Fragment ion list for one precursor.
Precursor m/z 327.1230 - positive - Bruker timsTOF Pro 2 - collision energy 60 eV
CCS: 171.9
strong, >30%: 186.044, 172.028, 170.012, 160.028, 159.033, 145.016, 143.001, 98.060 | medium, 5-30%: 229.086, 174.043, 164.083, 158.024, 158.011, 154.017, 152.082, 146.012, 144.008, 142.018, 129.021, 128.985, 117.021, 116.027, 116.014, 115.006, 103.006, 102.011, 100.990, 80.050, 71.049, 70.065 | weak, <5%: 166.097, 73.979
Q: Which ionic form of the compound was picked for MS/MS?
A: [M+H]+
Q: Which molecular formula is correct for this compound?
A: C14H19ClN4O3
Q: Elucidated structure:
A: COc1ncc(Cl)c(N2CCN(C(=O)C3CCCO3)CC2)n1
Q: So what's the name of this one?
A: 5-chloro-2-methoxy-4-[4-(oxolane-2-carbonyl)piperazin-1-yl]pyrimidine
